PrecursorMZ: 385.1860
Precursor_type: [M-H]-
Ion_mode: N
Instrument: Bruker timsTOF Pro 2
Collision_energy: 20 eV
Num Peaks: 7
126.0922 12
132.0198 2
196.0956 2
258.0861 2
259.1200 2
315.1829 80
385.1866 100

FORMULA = C18H25F3N4O2
PRECURSOR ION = C18H24F3N4O2-
FRAGMENTS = 315.1829 C17H23N4O2-; 126.0922 C7H12NO-
RDBE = 7
SMILES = FC(F)(F)C(C)(O)C1CCN(C(=O)Nc2cc(C#N)cn2C(C)(C)C)CC1
